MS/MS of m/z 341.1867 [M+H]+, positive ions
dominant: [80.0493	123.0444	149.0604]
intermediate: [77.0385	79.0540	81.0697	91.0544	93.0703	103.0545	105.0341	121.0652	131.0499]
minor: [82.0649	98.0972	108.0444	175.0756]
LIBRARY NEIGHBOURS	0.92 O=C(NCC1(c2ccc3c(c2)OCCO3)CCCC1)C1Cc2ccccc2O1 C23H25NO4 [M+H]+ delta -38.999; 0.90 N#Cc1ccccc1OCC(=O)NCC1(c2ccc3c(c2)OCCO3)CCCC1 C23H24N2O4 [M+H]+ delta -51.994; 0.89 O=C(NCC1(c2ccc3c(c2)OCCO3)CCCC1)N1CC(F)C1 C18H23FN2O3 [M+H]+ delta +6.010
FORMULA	C20H24N2O3
DIAGNOSTIC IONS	77.0385 = phenyl
NAME	N-{[1-(2,3-dihydro-1,4-benzodioxin-6-yl)cyclopentyl]methyl}-2-(1H-pyrrol-2-yl)acetamide
SMILES	c12cc(C3(CNC(=O)Cc4ccc[nH]4)CCCC3)ccc1OCCO2
INSTRUMENT	Bruker timsTOF Pro 2
COLLISION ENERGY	60 eV
CCS	180.6
